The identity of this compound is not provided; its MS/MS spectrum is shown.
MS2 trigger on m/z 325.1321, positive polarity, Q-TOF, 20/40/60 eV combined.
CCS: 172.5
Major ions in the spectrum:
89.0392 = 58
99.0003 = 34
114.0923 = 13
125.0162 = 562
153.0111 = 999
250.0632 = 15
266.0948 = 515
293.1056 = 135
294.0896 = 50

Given [M+H]+, one obtains M = 325.1321 - 1.0073 = 324.1248 Da.
Formula: C16H21ClN2O3, +2.3 ppm, RDBE 7 (one of 49 candidates at 10 ppm).
Fragment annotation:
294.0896 C15H17ClNO3+, loss of methylamine (CH5N)
293.1056 C15H18ClN2O2+, loss of methanol (CH4O)
266.0948 C14H17ClNO2+, loss of C2H5NO
153.0111 C8H6ClO+, loss of C8H16N2O2
125.0162 C7H6Cl+, loss of C9H16N2O3; chlorobenzyl
89.0392 C7H5+, loss of C9H17ClN2O3
Note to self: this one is CNC(=O)C1(COC)CCCN1C(=O)c1cccc(Cl)c1C, C16H21ClN2O3.
